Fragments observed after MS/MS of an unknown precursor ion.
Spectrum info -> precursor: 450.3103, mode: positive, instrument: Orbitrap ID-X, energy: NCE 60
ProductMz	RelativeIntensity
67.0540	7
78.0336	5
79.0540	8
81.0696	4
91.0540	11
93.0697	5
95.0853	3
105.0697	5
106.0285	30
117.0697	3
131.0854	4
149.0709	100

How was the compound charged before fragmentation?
[M+H]+
Give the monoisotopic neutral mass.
449.3042
Precursor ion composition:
C28H40N3O2+
Determine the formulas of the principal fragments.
149.0709 C8H9N2O+; 106.0285 C6H4NO+; 105.0697 C8H9+; 93.0697 C7H9+; 91.0540 C7H7+; 79.0540 C6H7+; 78.0336 C5H4N+; 67.0540 C5H7+
Can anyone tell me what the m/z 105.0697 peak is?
C8H9+
Which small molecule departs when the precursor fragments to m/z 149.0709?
C20H31NO
Best-fit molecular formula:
C28H39N3O2
RDBE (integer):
11
What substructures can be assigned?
amide; pyridine
SMILES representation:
C(C=CCC=CCC=CCC=CCC=CCC)CCC(=O)NCCNC(=O)c1cccnc1
Known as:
Nicodicosapent
